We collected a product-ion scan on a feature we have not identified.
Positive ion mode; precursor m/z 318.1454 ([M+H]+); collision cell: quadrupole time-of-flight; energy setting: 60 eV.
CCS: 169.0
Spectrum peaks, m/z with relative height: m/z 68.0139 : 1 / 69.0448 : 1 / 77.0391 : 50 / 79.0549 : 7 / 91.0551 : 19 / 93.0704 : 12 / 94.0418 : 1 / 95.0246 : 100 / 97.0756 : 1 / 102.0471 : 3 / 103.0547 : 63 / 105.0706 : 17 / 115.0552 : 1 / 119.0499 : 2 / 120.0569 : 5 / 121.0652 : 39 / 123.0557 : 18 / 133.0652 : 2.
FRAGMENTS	123.0557 C6H7N2O+; 121.0652 C8H9O+; 105.0706 C8H9+; 103.0547 C8H7+; 95.0246 C4H3N2O+; 93.0704 C7H9+; 91.0551 C7H7+; 77.0391 C6H5+
DIAGNOSTIC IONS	91.0551 = benzyl/tropylium, 77.0391 = phenyl
FORMULA	C16H19N3O4
SMILES	CCn1cc(C(=O)NCCc2ccc(OCC(=O)O)cc2)cn1
NAME	2-(4-{2-[(1-ethyl-1H-pyrazol-4-yl)formamido]ethyl}phenoxy)acetic acid
